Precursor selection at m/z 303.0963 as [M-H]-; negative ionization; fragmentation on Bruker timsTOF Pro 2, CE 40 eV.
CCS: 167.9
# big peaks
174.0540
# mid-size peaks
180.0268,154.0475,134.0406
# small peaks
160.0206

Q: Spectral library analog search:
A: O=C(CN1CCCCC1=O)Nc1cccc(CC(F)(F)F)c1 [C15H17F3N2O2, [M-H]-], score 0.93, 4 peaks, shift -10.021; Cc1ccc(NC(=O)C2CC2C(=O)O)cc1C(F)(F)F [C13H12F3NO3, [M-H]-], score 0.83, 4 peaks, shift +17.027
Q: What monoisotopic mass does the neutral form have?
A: 304.1035
Q: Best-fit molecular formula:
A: C13H15F3N2O3
Q: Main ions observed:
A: 180.0268 C9H4F2NO-; 174.0540 C8H7F3N-; 134.0406 C8H5FN-
Q: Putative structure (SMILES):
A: c1(CC(F)(F)F)cccc(NC(=O)C(=O)N(C)CCO)c1
Q: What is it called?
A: N-(2-hydroxyethyl)-N-methyl-N'-[3-(2,2,2-trifluoroethyl)phenyl]ethanediamide
